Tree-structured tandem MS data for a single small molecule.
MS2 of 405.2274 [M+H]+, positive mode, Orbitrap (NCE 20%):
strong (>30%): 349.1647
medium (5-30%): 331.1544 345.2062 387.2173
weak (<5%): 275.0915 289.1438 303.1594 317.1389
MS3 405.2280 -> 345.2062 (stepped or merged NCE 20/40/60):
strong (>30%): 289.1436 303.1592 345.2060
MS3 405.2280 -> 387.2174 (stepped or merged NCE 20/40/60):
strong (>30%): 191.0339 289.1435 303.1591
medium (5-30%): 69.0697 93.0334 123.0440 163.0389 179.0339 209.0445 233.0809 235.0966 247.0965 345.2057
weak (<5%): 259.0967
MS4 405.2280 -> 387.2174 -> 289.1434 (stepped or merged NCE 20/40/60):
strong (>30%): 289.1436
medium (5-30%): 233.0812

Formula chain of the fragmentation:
C23H33O6+ -(C2H4O2)-> C21H29O4+
C23H33O6+ -(H2O)-> C23H31O5+ -(C6H10O)-> C17H21O4+
Top-ranked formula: C23H32O6
Translate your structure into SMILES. CCCC(CC(=O)O)c1c(OC)c(CC=C(C)C)c(O)c2c1OC(C)C(C)C2=O
